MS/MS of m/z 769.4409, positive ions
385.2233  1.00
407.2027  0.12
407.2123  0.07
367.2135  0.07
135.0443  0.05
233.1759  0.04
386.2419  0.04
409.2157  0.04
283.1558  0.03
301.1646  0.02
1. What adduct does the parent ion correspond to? [2M+H]+
2. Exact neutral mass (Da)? 384.2161
3. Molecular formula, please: C21H28N4O3
4. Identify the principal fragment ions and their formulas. 385.2233 C21H29N4O3+; 367.2135 C21H27N4O2+; 233.1759 C13H21N4+; 135.0443 C8H7O2+
5. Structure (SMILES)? CCCCC(=O)N1CCCC(c2n[nH]cc2NC(=O)c2ccc(OC)cc2)C1
6. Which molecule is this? 4-methoxy-N-[3-(1-pentanoylpiperidin-3-yl)-1H-pyrazol-4-yl]benzamide
7. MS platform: Bruker timsTOF Pro 2
8. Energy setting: 40 eV
9. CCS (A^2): 289.4
